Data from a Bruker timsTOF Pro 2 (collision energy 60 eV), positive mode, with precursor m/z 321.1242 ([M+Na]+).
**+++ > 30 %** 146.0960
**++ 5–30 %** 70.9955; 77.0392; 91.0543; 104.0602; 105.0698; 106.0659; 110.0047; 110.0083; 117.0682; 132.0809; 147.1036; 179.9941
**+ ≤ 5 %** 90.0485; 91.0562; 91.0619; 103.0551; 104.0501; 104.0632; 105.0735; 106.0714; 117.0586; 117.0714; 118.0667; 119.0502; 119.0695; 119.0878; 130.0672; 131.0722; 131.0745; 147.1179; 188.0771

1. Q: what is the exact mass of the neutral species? 298.1351
2. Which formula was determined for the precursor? C14H22N2NaO3S+
3. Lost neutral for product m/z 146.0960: C4H10NNaO3S
4. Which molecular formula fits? C14H22N2O3S
5. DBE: 5
6. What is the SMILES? CCC(Nc1ccc(CS(=O)(=O)C(C)C)cc1)C(N)=O
